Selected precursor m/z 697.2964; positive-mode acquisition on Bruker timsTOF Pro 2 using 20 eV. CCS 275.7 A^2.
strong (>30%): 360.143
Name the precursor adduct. [2M+Na]+
What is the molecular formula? C18H19N5O2
